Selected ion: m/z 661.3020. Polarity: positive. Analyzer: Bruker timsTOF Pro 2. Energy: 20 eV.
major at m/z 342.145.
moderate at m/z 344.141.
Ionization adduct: [2M+Na]+
Neutral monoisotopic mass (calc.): 319.1566
Write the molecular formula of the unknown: C13H25N3O4S
Formula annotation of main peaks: 342.145 C13H25N3NaO4S+
